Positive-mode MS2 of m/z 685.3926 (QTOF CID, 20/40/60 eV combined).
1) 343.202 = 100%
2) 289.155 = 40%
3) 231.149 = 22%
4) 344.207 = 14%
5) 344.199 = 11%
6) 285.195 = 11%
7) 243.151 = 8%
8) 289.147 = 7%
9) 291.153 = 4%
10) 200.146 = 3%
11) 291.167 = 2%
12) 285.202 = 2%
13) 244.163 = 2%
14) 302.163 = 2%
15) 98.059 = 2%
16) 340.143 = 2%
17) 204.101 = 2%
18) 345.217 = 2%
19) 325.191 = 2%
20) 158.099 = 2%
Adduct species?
[2M+H]+
MolecularFormula:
C20H26N2O3
2D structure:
O=C1CCCN1CCC1CN(C(=O)COCC2CC2)c2ccccc21
